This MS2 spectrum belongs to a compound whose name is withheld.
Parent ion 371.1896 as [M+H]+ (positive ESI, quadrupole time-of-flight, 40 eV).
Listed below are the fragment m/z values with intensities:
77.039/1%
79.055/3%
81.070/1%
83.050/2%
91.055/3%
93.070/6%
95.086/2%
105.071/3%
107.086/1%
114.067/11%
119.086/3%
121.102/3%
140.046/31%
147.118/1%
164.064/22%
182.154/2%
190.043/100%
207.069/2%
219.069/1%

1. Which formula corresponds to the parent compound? C17H24F2N4O3
2. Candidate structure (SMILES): Cn1nc(NC(=O)N2CC3(CCC3)C2C2CCOCC2)cc1OC(F)F
